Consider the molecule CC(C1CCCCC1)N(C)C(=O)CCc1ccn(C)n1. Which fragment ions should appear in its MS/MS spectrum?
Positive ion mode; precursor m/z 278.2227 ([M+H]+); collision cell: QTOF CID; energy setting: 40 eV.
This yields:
69.0709[3] = C5H9+
95.0609[100] = C5H7N2+
109.0764[62] = C6H9N2+
137.0713[52] = C7H9N2O+
